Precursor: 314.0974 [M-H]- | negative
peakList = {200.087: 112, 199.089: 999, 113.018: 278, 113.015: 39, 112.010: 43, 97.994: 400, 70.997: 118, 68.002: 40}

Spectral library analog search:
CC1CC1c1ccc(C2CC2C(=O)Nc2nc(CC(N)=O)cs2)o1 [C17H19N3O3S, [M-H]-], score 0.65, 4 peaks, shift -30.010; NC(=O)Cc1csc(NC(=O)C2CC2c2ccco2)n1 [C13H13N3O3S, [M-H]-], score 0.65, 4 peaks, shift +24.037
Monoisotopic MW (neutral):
315.1041
Predicted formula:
C16H17N3O2S
Label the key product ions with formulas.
200.087 C8H14N3OS-; 113.018 C4H5N2S-; 112.010 C4H4N2S-; 97.994 C3H2N2S-
Top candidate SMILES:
NC(=O)Cc1csc(NC(=O)C2CCCc3ccccc32)n1
Which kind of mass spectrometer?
Bruker timsTOF Pro 2
CE:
60 eV
Collision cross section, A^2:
179.2
